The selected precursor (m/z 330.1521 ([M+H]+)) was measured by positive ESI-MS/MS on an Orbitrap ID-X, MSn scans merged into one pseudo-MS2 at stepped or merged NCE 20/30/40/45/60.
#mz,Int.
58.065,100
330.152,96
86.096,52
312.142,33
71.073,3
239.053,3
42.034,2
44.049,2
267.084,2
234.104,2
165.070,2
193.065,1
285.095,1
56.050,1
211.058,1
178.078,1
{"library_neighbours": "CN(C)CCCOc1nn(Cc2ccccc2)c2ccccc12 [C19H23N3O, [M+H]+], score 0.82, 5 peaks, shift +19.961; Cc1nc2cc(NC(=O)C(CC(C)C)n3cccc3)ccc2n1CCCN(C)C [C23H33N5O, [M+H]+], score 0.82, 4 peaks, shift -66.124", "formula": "C19H23NO2S", "smiles": "CN(C)CCCOc1ccc2c(c1)Sc1ccccc1CC2O"}
